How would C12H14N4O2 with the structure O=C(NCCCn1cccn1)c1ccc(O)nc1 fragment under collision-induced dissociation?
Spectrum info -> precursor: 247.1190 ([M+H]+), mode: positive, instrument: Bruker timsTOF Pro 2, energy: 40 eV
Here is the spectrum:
minor, 0-5%: 179.081 [C9H11N2O2+]
intermediate, 5-30%: 94.029 [C5H4NO+] 109.076 [C6H9N2+]
dominant, 30-100%: 122.024 [C6H4NO2+]
Ion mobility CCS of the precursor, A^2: 155.2
